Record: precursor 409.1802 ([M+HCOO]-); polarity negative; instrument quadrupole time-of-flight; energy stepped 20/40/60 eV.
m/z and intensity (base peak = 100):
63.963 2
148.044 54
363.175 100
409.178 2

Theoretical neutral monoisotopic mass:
364.1821
Which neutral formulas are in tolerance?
C19H28N2O3S (-0.2 ppm), C11H24N8O6 (+0.3 ppm), C12H28N8OS2 (-2.1 ppm), C13H29N6O2PS (+2.7 ppm), C9H23F3N8O4 (+7.0 ppm); 58 CHNOPSFCl formulas within 10 ppm
Which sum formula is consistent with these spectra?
C19H28N2O3S
Give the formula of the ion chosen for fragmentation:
C20H29N2O5S-
Peak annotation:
363.175 C19H27N2O3S-, 148.044 C5H10NO2S-
Write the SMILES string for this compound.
O=C(NCc1ccc(C2CCCCC2)cc1)N1CCCS(=O)(=O)CC1
